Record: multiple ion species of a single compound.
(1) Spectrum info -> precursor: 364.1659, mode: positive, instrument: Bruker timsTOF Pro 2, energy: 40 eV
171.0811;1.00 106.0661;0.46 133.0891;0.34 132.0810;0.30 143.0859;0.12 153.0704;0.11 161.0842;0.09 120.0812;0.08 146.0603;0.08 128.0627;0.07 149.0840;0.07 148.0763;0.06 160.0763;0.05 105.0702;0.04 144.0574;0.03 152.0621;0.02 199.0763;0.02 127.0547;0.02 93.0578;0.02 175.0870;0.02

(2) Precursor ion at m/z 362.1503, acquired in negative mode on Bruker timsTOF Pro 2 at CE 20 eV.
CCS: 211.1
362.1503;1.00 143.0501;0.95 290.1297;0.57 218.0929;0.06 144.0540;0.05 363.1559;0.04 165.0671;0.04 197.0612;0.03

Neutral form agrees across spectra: 363.1586 from 364.1659 as [M+H]+, 363.1576 from 362.1503 as [M-H]-.
FORMULA	C21H21N3O3
FRAGMENTS	from the [M+H]+ precursor, 171.0811 C12H11O+, 143.0859 C11H11+, 133.0891 C9H11N+, 132.0810 C9H10N+, 106.0661 C7H8N+
SMILES	CC(Oc1cccc2ccccc12)C(=O)Nc1ccc(CNC(N)=O)cc1
